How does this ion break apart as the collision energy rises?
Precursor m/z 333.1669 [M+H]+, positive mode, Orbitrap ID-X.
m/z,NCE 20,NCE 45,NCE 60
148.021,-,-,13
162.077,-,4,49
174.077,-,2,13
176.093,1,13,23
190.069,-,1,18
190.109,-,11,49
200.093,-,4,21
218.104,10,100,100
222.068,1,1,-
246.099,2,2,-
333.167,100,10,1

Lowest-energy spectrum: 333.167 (C15H21N6O3+) on top. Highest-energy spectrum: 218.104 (C10H12N5O+) on top.
- Formula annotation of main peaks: 218.104 C10H12N5O+, 200.093 C10H10N5+, 190.109 C9H12N5+, 176.093 C8H10N5+, 174.077 C8H8N5+, 162.077 C7H8N5+
- Elemental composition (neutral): C15H20N6O3
- Annotation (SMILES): Cn1cnc2c(N3CCOC(C(=O)N4CCOCC4)C3)ncnc21
